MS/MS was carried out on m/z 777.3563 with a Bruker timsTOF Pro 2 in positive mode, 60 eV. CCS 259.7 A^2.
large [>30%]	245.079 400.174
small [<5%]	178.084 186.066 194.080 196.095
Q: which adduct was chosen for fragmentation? [2M+Na]+
Best-fit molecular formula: C20H27NO6
What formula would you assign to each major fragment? 400.174 C20H27NNaO6+
Best-matching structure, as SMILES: CC1(C)Cc2cccc(OCC(=O)N(CCC(=O)O)C3CCOCC3)c2O1
